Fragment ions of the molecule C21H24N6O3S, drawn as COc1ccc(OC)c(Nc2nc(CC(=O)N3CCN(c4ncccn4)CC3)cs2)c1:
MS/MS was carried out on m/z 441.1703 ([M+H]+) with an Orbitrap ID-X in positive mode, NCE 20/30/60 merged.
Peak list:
277.0640|100% (C13H13N2O3S+)
441.1694|68% (C21H25N6O3S+)
122.0711|23% (C6H8N3+)
249.0692|11% (C12H13N2O2S+)
234.0459|11%
165.1133|11% (C8H13N4+)
218.0509|10% (C11H10N2OS+)
201.0659|6%
